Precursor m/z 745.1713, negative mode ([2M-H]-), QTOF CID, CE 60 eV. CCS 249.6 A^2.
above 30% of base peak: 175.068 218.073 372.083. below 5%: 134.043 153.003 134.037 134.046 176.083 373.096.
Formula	C18H16FN3O3S
Fragments	175.068 C10H8FN2-
Smiles	c1(F)ccc(-n2ccc(C(=O)NC(CC(=O)O)c3ccsc3)n2)c(C)c1
